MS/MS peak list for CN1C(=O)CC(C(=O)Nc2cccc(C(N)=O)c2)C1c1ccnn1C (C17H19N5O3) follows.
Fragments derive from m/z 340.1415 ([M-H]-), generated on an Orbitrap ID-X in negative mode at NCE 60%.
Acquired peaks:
41.998 82
53.003 3
67.030 2
84.045 6
92.050 8
96.045 2
105.045 3
106.053 8
112.040 7
119.061 8
121.077 13
124.040 5
135.056 100
146.061 2
161.035 4
161.059 6
176.083 2
187.050 3
189.066 12
217.060 3
